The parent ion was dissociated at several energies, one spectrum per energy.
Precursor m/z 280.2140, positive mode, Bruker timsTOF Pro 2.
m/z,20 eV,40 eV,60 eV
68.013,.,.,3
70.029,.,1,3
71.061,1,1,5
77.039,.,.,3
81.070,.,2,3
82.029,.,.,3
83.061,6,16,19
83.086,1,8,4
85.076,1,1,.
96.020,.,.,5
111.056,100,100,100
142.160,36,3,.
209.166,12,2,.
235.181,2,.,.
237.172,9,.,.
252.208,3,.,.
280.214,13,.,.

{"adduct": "[M+H]+", "fragments": "142.160 C9H20N+", "formula": "C14H25N5O", "smiles": "NCCn1cc(C(=O)NCCCC2CCCCC2)nn1", "name": "1-(2-aminoethyl)-N-(3-cyclohexylpropyl)-1H-1,2,3-triazole-4-carboxamide"}
